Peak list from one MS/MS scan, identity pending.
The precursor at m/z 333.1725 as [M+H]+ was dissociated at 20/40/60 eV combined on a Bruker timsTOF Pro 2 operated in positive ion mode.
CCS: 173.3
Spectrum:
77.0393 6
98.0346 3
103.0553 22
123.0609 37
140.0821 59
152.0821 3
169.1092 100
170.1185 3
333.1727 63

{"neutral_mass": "332.1649", "precursor_ion": "C17H22FN4O2+", "formula": "C17H21FN4O2", "smiles": "CC(CC(=O)N1CCCC(c2nc(=O)[nH][nH]2)C1)c1ccc(F)cc1"}
